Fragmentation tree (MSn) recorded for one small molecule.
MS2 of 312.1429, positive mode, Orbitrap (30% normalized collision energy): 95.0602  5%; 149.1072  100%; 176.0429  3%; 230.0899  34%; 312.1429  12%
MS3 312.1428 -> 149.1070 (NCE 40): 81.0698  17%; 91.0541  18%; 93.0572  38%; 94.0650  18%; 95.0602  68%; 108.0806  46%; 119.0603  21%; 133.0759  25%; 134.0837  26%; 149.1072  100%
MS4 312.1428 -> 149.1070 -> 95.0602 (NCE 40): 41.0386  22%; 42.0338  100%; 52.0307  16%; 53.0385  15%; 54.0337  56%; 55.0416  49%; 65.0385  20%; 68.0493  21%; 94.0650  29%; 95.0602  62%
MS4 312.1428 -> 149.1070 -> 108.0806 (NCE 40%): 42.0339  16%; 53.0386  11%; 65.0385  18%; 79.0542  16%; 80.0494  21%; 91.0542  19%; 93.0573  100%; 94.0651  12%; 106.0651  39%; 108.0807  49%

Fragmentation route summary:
C14H17F3N5+ -(C5H4F3N3)-> C9H13N2+ -(C4H6)-> C5H7N2+
C14H17F3N5+ -(C5H4F3N3)-> C9H13N2+ -(C2H3N)-> C7H10N+
What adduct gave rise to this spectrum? [M+H]+. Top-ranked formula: C14H16F3N5. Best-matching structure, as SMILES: Cn1cc(C2CCCCN2c2cc(C(F)(F)F)ncn2)cn1.
